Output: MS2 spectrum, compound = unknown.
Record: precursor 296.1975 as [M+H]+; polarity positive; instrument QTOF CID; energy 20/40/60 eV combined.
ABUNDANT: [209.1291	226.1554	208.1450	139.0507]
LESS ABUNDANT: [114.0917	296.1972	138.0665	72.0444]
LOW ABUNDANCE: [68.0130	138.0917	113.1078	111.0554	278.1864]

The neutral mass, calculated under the [M+H]+ assumption, is 296.1975 - 1.0073 = 295.1902 Da.
Considering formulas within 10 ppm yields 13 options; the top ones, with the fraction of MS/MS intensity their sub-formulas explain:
C15H25N3O3 +2.1 ppm, 100%
C10H26ClN7O +5.0 ppm, 93%
C9H26N7O2P +5.6 ppm, 81%
On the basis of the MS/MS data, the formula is C15H25N3O3 (+2.1 ppm; 5 rings and double bonds).
Subformula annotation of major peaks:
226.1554 C11H20N3O2+, loss of C4H6O
209.1291 C11H17N2O2+, loss of C4H9NO
208.1450 C11H18N3O+, loss of C4H8O2
139.0507 C6H7N2O2+, loss of C9H19NO
138.0665 C6H8N3O+, loss of C9H18O2
114.0917 C6H12NO+, loss of C9H14N2O2
72.0444 C3H6NO+, loss of C12H20N2O2
Substructure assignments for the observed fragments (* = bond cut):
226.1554 *NCCNC(=O)c1cc(C(CC)CC)no1
209.1291 *CCNC(=O)c1cc(C(CC)CC)no1
139.0507 *CCNC(=O)c1cc(*)no1
114.0917 *CCNC(=O)C(C)C
Candidate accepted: CCC(CC)c1cc(C(=O)NCCNC(=O)C(C)C)on1, C15H25N3O3.
